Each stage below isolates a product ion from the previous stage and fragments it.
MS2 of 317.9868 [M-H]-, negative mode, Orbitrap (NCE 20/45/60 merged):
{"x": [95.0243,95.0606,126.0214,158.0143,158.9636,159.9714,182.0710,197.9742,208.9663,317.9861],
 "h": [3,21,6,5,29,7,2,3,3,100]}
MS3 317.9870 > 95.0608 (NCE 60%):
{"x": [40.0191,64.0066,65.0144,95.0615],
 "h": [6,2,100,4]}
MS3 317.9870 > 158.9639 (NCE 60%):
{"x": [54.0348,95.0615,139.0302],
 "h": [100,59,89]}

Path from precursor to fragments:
C11H10Cl2N3O2S- -(C6H3Cl2NO2S)-> C5H7N2-
C11H10Cl2N3O2S- -(C5H7N2O2S)-> C6H3Cl2N-
1. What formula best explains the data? C11H11Cl2N3O2S
2. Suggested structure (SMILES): Cc1nn(C)cc1S(=O)(=O)Nc1ccc(Cl)c(Cl)c1
